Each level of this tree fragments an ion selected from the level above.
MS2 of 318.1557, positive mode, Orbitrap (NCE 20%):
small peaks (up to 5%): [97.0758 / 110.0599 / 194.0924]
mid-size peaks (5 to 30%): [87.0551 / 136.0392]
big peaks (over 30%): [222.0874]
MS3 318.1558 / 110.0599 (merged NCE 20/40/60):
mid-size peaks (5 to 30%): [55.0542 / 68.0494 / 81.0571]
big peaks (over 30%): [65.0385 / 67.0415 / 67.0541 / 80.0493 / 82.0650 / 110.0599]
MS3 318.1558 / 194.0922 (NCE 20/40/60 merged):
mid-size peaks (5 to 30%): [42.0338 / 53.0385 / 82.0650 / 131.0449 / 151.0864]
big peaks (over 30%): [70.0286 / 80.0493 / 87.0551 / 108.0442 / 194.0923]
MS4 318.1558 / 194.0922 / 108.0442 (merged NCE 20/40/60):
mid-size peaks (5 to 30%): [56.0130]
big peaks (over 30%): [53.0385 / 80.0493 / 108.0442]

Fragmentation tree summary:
C15H20N5O3+, minus C9H12N4O2 gives C6H8NO+
C15H20N5O3+, minus C6H8N2O gives C9H12N3O2+, minus C3H6N2O gives C6H6NO+
1. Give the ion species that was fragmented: [M+H]+
2. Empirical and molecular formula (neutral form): C15H19N5O3
3. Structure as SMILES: n1c(C)cc(C)n1C(CNC(=O)N1CCNC1=O)c1ccco1
